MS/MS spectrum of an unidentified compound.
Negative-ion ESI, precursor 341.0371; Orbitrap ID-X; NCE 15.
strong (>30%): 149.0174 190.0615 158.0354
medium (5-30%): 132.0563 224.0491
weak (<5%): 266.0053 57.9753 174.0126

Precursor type [M-H]-; M(neutral) = 341.0371 + 1.0073 = 342.0444 Da.
Exam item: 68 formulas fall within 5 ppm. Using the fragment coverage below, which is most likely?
C12H9ClF2N6O2 +0.1 ppm, 99%
C11H9F2N6O3P +0.6 ppm, 99%
C12H14N4O4S2 -3.7 ppm, 100%
Since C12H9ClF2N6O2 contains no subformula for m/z 57.9753, and C12H14N4O4S2 yields CNS-, the latter is preferred.
Going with C12H14N4O4S2 here - most fragments fit it, -3.7 ppm off, RDBE 8.
Fragment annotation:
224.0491 C9H10N3O2S-, loss of C3H3NO2S
190.0615 C9H8N3O2-, loss of C3H5NO2S2
149.0174 C7H5N2S-, loss of C5H8N2O4S
Identify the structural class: Benzenoids / Benzene and substituted derivatives
Formula C12H14N4O4S2 - structure C(=O)(N=C(S)Nc1ccccc1NC(S)=NC(=O)OC)OC.
